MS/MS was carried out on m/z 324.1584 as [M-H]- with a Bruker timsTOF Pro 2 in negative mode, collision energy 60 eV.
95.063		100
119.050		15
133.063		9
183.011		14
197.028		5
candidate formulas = C14H28ClNO5 (+0.2 ppm), C16H19N7O (+1.7 ppm), C11H25FN5O3P (-6.9 ppm), C12H25ClFN5O2 (-7.4 ppm); 32 CHNOPSFCl formulas within 10 ppm
formula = C16H19N7O
fragments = 95.063 C5H7N2-
rdbe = 11
smiles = CC(Cc1cc(C)[nH]n1)NC(=O)Nc1cnn(-c2ccccn2)c1
